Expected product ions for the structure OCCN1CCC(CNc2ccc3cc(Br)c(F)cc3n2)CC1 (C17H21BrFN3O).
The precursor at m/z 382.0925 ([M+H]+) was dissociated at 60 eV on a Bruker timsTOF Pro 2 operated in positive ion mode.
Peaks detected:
#m/e,INTENSITY,ion
82.065,116,C5H8N+
88.076,113,C4H10NO+
98.096,353,C6H12N+
142.123,999,C8H16NO+
223.950,269,C9H4BrFN+
252.977,303,C10H7BrFN2+
